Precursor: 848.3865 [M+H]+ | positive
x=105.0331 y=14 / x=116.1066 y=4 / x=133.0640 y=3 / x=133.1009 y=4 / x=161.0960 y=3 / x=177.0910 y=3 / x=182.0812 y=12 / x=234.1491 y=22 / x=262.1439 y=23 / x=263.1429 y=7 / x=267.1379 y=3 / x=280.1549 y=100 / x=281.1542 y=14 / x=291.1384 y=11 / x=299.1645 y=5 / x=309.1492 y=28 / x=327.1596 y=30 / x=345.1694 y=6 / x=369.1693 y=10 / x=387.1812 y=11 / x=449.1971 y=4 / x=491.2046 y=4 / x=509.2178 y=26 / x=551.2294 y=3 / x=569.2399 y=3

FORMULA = C46H57NO14
DIAGNOSTIC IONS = 105.0331 = benzoyl
CLASS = Lipids and lipid-like molecules > Prenol lipids
NAME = Taxol C
SMILES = CCCCCC(=O)NC(c1ccccc1)C(O)C(=O)OC1CC2(O)C(OC(=O)c3ccccc3)C3C4(OC(C)=O)COC4CC(O)C3(C)C(=O)C(OC(C)=O)C(=C1C)C2(C)C
MAIN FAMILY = Taxaceae
INSTRUMENT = Orbitrap ID-X
COLLISION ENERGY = NCE 15
